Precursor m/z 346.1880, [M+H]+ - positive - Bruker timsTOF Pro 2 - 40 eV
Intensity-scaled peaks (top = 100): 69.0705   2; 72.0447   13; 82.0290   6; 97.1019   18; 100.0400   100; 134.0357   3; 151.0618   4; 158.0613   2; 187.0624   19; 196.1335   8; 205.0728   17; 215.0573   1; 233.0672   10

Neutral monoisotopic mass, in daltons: 345.1801
The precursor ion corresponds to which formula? C17H24N5O3+
Main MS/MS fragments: 187.0624 C9H7N4O+; 100.0400 C4H6NO2+; 97.1019 C7H13+
Fragment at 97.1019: C7H13+
Which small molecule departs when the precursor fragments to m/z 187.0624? C8H17NO2
What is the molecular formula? C17H23N5O3
In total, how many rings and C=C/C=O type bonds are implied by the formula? 9
Substructures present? amide, pyridine, imidazole
Structure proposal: O=C(CCC(=O)NC1CCCCCC1)Nc1ccc2[nH]c(=O)[nH]c2n1
